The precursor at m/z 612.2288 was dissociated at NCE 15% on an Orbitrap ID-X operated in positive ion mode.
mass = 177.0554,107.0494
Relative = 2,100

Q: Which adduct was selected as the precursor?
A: [M+NH4]+
Q: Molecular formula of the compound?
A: C28H34O14
Q: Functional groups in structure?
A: ester, alcohol, glycoside, benzene ring
Q: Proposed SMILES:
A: O=C(C=Cc1ccc(OC2OC(CO)C(O)C(O)C2O)cc1)OCc1ccc(OC2OC(CO)C(O)C(O)C2O)cc1
Q: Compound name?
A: Shancigusin I
